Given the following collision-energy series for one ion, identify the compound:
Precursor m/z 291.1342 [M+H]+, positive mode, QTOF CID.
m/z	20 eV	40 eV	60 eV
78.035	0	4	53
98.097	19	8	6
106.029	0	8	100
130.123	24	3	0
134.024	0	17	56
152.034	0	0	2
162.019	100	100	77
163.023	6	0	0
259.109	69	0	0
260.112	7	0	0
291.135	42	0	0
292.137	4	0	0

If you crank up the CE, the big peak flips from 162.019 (C8H4NO3+) to 106.029 (C6H4NO+).
- Fragmentation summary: 259.109 C14H15N2O3+; 162.019 C8H4NO3+; 134.024 C7H4NO2+; 130.123 C7H16NO+; 106.029 C6H4NO+; 98.097 C6H12N+; 78.035 C5H4N+
- Formula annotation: C15H18N2O4
- Annotation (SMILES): COC1CCCN(C(=O)c2ccc3oc(=O)[nH]c3c2)CC1
